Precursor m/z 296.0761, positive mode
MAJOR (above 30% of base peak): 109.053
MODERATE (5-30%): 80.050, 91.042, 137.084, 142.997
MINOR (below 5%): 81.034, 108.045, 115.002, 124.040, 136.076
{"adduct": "[M+H]+", "candidate_formulas": "C12H8F3N5O (+2.5 ppm), C14H14FNO3S (+3.3 ppm), C12H16F3NS2 (+4.1 ppm), C8H16F3NO5S (-4.4 ppm), C9H14F5NO2S (+7.7 ppm); 46 CHNOPSFCl formulas within 10 ppm", "formula": "C14H14FNO3S", "groups": "sulfone, benzene ring, pyridine, aryl fluoride", "smiles": "CCOc1cccc(CS(=O)(=O)c2ccccc2F)n1", "instrument": "Bruker timsTOF Pro 2", "collision_energy": "40 eV", "ccs": "160.4"}
